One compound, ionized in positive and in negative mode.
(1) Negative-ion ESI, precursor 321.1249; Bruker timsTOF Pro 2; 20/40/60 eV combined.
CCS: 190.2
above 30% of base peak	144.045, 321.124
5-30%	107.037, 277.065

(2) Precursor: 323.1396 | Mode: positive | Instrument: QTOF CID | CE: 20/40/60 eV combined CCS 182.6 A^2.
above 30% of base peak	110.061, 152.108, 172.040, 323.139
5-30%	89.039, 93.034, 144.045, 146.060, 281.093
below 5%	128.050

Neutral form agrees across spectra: 322.1322 from 321.1249 as [M-H]-; 322.1323 from 323.1396 as [M+H]+.
Formula	C19H18N2O3
Fragments	from the [M+H]+ precursor, 281.093 C16H13N2O3+, 172.040 C10H6NO2+, 152.108 C9H14NO+, 144.045 C9H6NO+, 110.061 C6H8NO+
Smiles	CCCOc1cccc(NC(=O)c2c[nH]c(=O)c3ccccc23)c1
